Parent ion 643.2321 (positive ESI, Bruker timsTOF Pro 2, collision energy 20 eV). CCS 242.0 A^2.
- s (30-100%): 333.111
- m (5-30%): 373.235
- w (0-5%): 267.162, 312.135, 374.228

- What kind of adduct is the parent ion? [2M+Na]+
- What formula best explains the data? C12H18N6O2S
